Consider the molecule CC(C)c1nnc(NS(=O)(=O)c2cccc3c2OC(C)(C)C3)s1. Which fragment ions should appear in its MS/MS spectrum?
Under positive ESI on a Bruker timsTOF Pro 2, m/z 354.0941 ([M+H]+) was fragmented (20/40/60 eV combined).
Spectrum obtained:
abundant (> 30 %): 354.0944, 211.0432, 144.0600
less abundant (5–30 %): 147.0815, 146.0737, 131.0500, 119.0865, 91.0547
